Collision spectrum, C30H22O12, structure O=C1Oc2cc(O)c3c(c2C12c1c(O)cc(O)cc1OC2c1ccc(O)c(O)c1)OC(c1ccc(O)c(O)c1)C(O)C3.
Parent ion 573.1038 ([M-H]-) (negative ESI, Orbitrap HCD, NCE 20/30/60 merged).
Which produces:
high [>30%]: 283.0235 [C15H7O6-] 285.0390 [C15H9O6-] 447.0702 [C24H15O9-]
mid [5-30%]: 163.0038 [C8H3O4-] 176.0115 [C9H4O4-] 177.0192 [C9H5O4-] 217.0502 [C12H9O4-] 227.0346 [C13H7O4-] 255.0290 [C14H7O5-] 284.0313 [C15H8O6-] 325.0335 [C17H9O7-] 573.1014 [C30H21O12-]
